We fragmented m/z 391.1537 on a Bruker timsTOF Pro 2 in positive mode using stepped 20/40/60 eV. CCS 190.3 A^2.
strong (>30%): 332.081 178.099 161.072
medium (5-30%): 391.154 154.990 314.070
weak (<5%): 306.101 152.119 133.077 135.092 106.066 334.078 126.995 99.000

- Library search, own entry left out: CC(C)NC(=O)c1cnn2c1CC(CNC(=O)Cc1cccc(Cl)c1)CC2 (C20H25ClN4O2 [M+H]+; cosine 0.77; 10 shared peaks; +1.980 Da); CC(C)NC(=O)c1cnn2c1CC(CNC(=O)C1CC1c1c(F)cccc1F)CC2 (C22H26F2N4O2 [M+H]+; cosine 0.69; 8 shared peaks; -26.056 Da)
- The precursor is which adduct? [M+H]+
- Formulas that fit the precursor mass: C19H23ClN4O3 (+1.4 ppm), C17H27F5S2 (-2.6 ppm), C24H23ClN2O (-8.9 ppm); 133 CHNOPSFCl formulas within 10 ppm
- Neutral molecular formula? C19H23ClN4O3
- Precursor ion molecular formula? C19H24ClN4O3+
- Major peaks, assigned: 332.081 C16H15ClN3O3+, 314.070 C16H13ClN3O2+, 306.101 C15H17ClN3O2+, 161.072 C9H9N2O+, 154.990 C7H4ClO2+
- Propose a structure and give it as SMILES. CC(C)NC(=O)c1cnn2c1CC(CNC(=O)c1cc(Cl)ccc1O)CC2
